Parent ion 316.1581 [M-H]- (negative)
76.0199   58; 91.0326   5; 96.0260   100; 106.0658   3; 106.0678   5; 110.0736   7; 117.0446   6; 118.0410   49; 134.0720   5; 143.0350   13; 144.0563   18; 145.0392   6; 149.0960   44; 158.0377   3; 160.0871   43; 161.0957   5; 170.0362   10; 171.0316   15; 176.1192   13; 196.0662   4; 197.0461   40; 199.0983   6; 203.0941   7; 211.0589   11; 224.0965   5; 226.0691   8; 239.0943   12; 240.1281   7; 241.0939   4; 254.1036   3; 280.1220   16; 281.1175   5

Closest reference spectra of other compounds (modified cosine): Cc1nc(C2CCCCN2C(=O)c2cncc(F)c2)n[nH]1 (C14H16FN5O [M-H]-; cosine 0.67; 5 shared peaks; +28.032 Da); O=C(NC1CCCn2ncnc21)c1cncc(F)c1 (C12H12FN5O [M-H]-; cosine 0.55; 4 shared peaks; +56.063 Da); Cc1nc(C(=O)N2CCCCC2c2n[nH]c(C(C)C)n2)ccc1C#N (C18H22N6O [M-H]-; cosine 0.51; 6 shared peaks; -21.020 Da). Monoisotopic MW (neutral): 317.1652. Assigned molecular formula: C16H20FN5O. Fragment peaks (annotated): 160.0871 C9H10N3-; 118.0410 C6H4N3-; 96.0260 C5H3FN-. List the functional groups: amide, pyridine, piperidine, aryl fluoride. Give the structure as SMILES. CC(C)c1nc(C2CCCCN2C(=O)c2ccncc2F)n[nH]1. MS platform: Bruker timsTOF Pro 2. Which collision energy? 60 eV. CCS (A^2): 175.2.
